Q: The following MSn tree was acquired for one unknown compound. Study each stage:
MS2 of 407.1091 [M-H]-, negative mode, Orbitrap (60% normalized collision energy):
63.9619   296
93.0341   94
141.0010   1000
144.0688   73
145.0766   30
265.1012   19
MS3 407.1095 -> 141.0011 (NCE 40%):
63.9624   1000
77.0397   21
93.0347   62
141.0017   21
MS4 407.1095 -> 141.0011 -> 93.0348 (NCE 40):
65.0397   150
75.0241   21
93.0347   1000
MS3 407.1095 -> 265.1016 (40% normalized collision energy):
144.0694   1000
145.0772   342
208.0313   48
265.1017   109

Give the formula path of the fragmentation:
C19H23N2O4S2- -(C13H18N2O2S)-> C6H5O2S- -(OS)-> C6H5O-
C19H23N2O4S2- -(C6H6O2S)-> C13H17N2O2S-
Formula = C19H24N2O4S2
Smiles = CC(C)CS(=O)(=O)Nc1ccc2c(c1)CCCN2S(=O)(=O)c1ccccc1
